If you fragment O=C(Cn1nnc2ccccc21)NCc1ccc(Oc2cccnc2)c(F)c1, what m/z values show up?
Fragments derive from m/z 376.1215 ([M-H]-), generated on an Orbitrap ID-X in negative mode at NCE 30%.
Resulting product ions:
strong (>30%): 118.0406
medium (5-30%): 92.0501 243.0569
weak (<5%): 44.9978 215.0623 376.1197
